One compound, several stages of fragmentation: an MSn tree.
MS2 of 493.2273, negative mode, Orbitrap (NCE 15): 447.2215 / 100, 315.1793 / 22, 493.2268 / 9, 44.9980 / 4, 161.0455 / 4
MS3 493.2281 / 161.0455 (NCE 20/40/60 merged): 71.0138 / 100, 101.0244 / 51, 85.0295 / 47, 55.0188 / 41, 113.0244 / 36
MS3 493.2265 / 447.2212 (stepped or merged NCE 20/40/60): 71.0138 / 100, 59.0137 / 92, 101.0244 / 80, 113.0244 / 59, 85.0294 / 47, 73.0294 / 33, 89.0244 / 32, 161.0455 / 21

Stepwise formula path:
C22H37O12-, minus C16H28O7 gives C6H9O5-
C22H37O12-, minus CH2O2 gives C21H35O10-
What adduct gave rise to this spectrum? [M+HCOO]-. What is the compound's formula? C21H36O10. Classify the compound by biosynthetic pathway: Terpenoids / Monoterpenoids. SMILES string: C1(O)C(OCC2OC(OC(C)(C=C)CCC=C(C)C)C(O)C(O)C2O)OCC(O)C1O. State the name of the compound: (R)-Linalyl beta-vicianoside.
